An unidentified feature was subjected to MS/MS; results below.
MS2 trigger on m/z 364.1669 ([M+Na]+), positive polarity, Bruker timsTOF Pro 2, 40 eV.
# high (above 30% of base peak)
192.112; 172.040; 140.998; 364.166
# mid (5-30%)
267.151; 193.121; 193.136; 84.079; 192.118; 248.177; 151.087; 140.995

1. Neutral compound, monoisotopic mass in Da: 341.1773
2. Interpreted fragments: 192.112 C10H14N3O+; 140.998 C4H6NaO2S+; 84.079 C5H10N+
3. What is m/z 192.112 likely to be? C10H14N3O+
4. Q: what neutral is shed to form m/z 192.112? C6H13NaO2S
5. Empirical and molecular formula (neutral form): C16H27N3O3S
6. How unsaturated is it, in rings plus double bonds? 5
7. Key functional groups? amide, pyrazole
8. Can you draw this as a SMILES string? CC(C)c1cc(C(=O)N(C)C2CCS(=O)(=O)C2)nn1C(C)(C)C
